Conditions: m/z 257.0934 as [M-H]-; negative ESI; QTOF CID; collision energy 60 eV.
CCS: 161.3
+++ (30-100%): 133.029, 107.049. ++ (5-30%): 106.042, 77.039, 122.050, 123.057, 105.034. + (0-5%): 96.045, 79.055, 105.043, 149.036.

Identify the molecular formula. C14H14N2O3
Please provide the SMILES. Cc1cc(NC(=O)Cc2ccccc2O)c[nH]c1=O
